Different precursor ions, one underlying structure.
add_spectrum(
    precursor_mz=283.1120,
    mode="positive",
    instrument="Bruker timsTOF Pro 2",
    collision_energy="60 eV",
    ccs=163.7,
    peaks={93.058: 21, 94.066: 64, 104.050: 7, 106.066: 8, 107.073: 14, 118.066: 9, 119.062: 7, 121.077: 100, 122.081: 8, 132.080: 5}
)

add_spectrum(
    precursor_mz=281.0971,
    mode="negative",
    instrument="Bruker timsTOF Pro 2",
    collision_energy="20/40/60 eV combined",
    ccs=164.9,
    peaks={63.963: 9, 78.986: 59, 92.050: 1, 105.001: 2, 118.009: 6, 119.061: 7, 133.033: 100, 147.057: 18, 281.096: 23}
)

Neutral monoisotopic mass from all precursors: 282.1047 from 283.1120 as [M+H]+; 282.1044 from 281.0971 as [M-H]-.
formula: C13H18N2O3S
fragments: from the [M-H]- precursor, 147.057 C8H7N2O-, 133.033 C5H9O2S-, 119.061 C7H7N2-, 78.986 CH3O2S-, 63.963 O2S-
smiles: Cc1cnccc1CNC(=O)C1(S(C)(=O)=O)CCC1
